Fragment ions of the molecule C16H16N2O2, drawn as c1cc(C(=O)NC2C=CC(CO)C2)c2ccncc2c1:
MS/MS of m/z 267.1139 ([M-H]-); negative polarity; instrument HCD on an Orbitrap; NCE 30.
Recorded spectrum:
# +++ (over 30%)
171.057 [C10H7N2O-], 41.998 [CNO-]
# ++ (5 to 30%)
267.115 [C16H15N2O2-], 128.051 [C9H6N-]
# + (up to 5%)
128.072 [C6H10NO2-]
